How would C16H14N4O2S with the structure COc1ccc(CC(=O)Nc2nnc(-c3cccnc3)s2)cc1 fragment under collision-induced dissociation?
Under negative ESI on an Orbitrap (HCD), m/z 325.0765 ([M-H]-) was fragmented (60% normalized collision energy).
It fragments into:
[[189.0672,522]|[183.0120,37]|[177.0242,38]|[174.0435,175]|[132.0215,24]|[106.0424,123]|[90.0347,37]|[72.9864,89]|[68.0013,116]|[57.9754,1000]|[41.9983,24]|[41.0142,56]]
